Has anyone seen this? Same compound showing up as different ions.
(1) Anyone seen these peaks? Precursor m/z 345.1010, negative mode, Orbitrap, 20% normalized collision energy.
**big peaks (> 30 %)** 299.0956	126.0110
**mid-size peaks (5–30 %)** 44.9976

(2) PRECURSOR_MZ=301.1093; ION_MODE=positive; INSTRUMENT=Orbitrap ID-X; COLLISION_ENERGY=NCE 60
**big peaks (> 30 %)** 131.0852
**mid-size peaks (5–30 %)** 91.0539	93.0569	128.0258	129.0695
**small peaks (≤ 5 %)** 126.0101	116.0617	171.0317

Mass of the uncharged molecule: 300.1028 from 345.1010 as [M+HCOO]-; 300.1020 from 301.1093 as [M+H]+.
FORMULA: C17H17ClN2O
FRAGMENTS: from the [M+H]+ precursor, 131.0852 C10H11+; 129.0695 C10H9+; 128.0258 C6H7ClN+; 93.0569 C6H7N+; 91.0539 C7H7+
SMILES: Clc1ccc(NC(=O)NC2CCCc3ccccc32)cc1
